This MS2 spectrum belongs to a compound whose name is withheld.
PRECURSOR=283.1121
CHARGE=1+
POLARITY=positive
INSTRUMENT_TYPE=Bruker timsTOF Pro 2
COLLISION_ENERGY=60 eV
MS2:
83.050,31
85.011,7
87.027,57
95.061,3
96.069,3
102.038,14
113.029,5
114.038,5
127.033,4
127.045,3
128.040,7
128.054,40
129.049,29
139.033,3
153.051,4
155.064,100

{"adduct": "[M+H]+", "neutral_mass": "282.1038", "precursor_ion": "C13H19N2O3S+", "fragments": "155.064 C7H11N2S+; 129.049 C5H9N2S+; 83.050 C5H7O+", "formula": "C13H18N2O3S", "rdbe": "6", "groups": "ester, amide, thiazole", "smiles": "n1c(NC(=O)C(C)OC(=O)C2CC2C)sc(C)c1C"}
